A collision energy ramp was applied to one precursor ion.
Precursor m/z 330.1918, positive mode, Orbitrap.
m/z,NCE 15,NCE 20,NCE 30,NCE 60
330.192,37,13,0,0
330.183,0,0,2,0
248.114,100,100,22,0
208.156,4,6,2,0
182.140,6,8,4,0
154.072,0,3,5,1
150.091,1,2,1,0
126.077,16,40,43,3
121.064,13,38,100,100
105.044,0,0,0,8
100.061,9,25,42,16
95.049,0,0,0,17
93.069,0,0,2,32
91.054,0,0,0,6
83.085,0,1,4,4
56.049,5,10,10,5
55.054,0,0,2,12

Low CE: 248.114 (C11H14N5O2+) most intense. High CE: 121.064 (C8H9O+) most intense.
{"adduct": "[M+H]+", "fragments": "248.114 C11H14N5O2+; 126.077 C4H8N5+; 121.064 C8H9O+; 100.061 C2H6N5+; 95.049 C6H7O+; 93.069 C7H9+; 56.049 C3H6N+; 55.054 C4H7+", "formula": "C17H23N5O2", "smiles": "CC(Oc1ccccc1)C(=O)NCc1nnnn1C1CCCCC1"}
